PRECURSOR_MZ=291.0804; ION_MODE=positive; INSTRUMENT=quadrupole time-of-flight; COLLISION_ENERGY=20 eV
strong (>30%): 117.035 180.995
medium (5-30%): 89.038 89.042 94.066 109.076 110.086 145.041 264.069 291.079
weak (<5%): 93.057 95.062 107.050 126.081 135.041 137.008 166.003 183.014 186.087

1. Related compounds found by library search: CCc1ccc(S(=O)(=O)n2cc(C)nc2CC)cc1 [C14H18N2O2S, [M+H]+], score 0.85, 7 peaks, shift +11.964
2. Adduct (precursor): [M+H]+
3. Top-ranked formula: C14H14N2O3S
4. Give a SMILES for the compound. c12occc1cccc2S(=O)(=O)NC1(C#N)CC1(C)C
